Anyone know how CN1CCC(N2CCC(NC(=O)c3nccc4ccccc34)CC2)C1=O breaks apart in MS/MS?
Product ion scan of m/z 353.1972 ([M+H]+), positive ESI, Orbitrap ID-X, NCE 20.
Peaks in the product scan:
mz	rel. int. (%)	annotation
110.0963	6.1	C7H12N+
127.0864	23.6	C6H11N2O+
179.1180	7.8	C10H15N2O+
181.1335	86.2	C10H17N2O+
282.1601	6.7	C17H20N3O+
353.1967	100.0	C20H25N4O2+
